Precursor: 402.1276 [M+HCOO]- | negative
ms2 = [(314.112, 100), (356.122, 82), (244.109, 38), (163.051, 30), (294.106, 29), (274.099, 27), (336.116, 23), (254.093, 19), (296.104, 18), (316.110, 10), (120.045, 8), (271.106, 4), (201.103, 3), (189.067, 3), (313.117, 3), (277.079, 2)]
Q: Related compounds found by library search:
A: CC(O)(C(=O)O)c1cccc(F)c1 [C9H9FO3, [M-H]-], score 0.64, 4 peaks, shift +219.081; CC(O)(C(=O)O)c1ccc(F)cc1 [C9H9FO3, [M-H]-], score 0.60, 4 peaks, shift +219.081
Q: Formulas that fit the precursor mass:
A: C14H20F5N3S (-1.2 ppm), C16H18F3N3O3 (-1.8 ppm), C16H21ClF5N (+3.2 ppm), C9H21F2N9S2 (-9.9 ppm); 78 CHNOPSFCl formulas within 10 ppm
Q: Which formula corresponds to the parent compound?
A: C16H18F3N3O3
Q: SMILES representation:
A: CC(=O)N1CC(NC(=O)c2cccc(C(N)=O)c2)CCC1C(F)(F)F
Q: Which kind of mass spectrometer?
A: Bruker timsTOF Pro 2
Q: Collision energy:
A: 40 eV
Q: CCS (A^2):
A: 187.5
